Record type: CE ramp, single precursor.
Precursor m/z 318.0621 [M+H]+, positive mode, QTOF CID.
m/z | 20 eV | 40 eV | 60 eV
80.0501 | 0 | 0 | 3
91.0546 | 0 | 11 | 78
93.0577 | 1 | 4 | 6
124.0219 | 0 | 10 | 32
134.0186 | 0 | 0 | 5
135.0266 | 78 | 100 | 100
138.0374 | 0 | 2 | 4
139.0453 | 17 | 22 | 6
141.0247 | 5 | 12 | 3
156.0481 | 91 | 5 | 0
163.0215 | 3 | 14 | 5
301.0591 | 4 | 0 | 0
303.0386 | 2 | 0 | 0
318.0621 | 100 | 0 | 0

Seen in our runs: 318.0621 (C16H16NO2S2+) tops the low-energy scan, 135.0266 (C8H7S+) tops the high-energy scan.
1. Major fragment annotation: 163.0215 C9H7OS+, 156.0481 C7H10NOS+, 141.0247 C6H7NOS+, 139.0453 C7H9NS+, 135.0266 C8H7S+, 124.0219 C6H6NS+, 91.0546 C7H7+
2. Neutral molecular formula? C16H15NO2S2
3. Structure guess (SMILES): CS(=O)c1ccc(NC(=O)C2CSc3ccccc32)cc1
